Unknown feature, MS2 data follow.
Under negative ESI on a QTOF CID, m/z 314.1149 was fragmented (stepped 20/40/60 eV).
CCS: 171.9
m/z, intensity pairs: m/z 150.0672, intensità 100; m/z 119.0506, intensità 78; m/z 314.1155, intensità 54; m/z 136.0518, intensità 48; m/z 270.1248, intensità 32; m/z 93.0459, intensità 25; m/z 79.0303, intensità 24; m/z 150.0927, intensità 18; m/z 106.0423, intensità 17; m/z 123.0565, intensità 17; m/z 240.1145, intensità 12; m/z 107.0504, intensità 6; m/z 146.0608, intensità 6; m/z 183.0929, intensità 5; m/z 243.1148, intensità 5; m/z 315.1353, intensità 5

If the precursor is [M-H]-, then M = 314.1149 + 1.0073 = 315.1222 Da.
44 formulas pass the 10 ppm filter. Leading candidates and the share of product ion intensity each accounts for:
C16H17N3O4 +0.9 ppm, 99%
C10H18N7O3P +4.1 ppm, 99%
C9H14FN9O3 +5.8 ppm, 98%
Rather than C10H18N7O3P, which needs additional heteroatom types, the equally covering C16H17N3O4 is selected (+0.9 ppm, RDBE 10).
Observed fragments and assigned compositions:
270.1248 C15H16N3O2-, loss of carbon dioxide (CO2)
150.0927 C9H12NO-, loss of C7H4N2O3
150.0672 C7H8N3O-, loss of C9H8O3
136.0518 C6H6N3O-, loss of C10H10O3
119.0506 C8H7O-, loss of C8H9N3O3
93.0459 C5H5N2-, loss of C11H11NO4
79.0303 C4H3N2-, loss of C12H13NO4
Our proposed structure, COc1ccccc1CCN(C)C(=O)c1cnc(C(=O)O)cn1, matches the formula C16H17N3O4.
